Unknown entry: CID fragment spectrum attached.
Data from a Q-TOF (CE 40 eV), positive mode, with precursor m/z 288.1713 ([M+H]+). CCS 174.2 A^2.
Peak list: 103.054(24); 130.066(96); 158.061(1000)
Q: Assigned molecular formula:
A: C16H21N3O2
Q: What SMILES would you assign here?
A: Cc1[nH]c2ccccc2c1C(=O)NCC(=O)NC(C)(C)C
